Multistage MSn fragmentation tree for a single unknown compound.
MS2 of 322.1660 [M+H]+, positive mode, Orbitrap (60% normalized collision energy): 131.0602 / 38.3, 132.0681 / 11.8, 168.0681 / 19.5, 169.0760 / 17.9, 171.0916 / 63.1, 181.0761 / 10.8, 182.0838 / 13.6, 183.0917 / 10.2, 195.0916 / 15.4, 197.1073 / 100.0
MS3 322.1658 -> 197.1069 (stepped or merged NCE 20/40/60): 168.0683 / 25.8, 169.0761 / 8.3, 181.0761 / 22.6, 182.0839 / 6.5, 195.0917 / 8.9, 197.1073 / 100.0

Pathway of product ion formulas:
C18H20N5O+ -(C5H7N3O)-> C13H13N2+
- Identify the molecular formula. C18H19N5O
- Give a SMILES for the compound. COc1cc(N2CCC(c3ccc4cccnc4n3)CC2)ncn1
